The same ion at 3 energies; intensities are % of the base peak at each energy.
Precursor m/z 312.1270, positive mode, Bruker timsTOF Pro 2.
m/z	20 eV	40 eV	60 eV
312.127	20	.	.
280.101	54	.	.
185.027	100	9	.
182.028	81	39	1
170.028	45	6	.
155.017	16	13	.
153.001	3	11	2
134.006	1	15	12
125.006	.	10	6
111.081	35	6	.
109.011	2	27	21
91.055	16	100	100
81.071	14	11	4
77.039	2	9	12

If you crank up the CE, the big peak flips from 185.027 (C8H9O3S+) to 91.055 (C7H7+).
What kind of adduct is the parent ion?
[M+H]+
Formula:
C15H21NO4S
Q: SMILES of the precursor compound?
c1ccc(COC)c(S(=O)(=O)N2CC3(CCOCC3)C2)c1
